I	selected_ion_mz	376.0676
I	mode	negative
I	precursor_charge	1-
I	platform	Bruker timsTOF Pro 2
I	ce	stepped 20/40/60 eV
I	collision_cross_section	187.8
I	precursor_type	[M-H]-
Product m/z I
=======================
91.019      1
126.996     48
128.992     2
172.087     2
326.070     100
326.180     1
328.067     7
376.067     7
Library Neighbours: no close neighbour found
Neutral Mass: 377.0743
Formula: C18H14ClF2N3O2
Fragments: 326.070 C17H13ClN3O2-, 126.996 C6H4ClO-
Smiles: Cc1cn(-c2ccccc2)nc1NC(=O)c1cc(Cl)ccc1OC(F)F
